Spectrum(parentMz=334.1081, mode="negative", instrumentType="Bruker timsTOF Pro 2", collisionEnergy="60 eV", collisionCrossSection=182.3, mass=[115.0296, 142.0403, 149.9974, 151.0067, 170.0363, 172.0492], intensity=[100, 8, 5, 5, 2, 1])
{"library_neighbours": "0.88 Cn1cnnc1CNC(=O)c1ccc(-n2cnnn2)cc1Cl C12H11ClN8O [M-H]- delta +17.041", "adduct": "[M-H]-", "formula": "C15H18ClN5O2", "smiles": "C(NC(=O)c1ccc(-n2cnnn2)cc1Cl)C1CCOC1(C)C", "name": "2-chloro-N-[(2,2-dimethyloxolan-3-yl)methyl]-4-(1H-1,2,3,4-tetrazol-1-yl)benzamide"}
